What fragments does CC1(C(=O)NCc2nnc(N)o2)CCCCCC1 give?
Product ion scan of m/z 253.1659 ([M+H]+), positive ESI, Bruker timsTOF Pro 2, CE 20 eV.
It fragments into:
INTENSE at m/z 111.1171 [C8H15+].
MODERATE at m/z 69.0699 [C5H9+] / 98.0351 [C3H4N3O+] / 115.0618 [C3H7N4O+].
FAINT at m/z 86.0347 [C2H4N3O+] / 253.1663 [C12H21N4O2+].
